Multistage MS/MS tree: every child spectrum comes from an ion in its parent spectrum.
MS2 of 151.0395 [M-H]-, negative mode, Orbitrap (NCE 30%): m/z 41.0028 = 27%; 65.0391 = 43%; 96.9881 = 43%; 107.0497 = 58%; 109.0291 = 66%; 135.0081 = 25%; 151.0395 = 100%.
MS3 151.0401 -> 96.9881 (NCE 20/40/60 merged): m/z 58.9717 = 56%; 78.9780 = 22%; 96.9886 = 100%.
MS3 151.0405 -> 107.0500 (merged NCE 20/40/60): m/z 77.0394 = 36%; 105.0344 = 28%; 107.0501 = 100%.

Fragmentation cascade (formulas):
C8H7O3- -(CO2)-> C7H7O-
Predicted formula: C8H8O3
Compound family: Benzene and substituted derivatives
Which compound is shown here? mandelic acid
Translate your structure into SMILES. O=C(O)C(O)c1ccccc1
Natural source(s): Pisolithus tinctorius, Pisolithus arhizus and others
